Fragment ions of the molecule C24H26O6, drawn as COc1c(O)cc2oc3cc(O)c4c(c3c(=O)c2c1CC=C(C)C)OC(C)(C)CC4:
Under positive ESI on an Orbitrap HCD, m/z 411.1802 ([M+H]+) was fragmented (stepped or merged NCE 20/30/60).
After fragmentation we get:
#ProductMz|intensity
355.117|100
411.180|35
299.055|25
284.031|14
271.060|9
297.039|8
337.107|7
307.060|6
